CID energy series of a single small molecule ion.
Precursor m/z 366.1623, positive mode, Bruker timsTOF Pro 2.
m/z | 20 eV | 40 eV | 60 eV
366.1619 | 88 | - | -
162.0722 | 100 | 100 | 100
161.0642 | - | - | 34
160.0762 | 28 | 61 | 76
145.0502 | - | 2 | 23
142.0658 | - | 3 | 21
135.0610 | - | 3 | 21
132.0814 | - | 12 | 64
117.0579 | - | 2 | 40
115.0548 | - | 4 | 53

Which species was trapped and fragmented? [M+H]+. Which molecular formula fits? C21H20FN3O2. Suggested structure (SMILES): c1[nH]c2ccc(F)cc2c1CCNC(=O)C1CC(=O)N(C)c2ccccc21. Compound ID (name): N-[2-(5-fluoro-1H-indol-3-yl)ethyl]-1-methyl-2-oxo-1,2,3,4-tetrahydroquinoline-4-carboxamide.
